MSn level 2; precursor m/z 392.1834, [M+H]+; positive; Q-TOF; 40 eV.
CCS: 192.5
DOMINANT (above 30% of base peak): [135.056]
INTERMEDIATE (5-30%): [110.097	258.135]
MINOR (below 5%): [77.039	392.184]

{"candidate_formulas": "C14H26ClF4N5O (-0.2 ppm), C20H21N7O2 (+1.2 ppm), C17H25N7O2S (-7.5 ppm), C17H22F5N5 (-8.7 ppm); 91 CHNOPSFCl formulas within 10 ppm", "formula": "C20H21N7O2", "fragments": "258.135 C13H16N5O+, 135.056 C7H7N2O+, 110.097 C7H12N+", "smiles": "O=C(c1n[nH]c2c1CCC2)N1CC2CCCC2(c2nc(-c3cnccn3)no2)C1"}
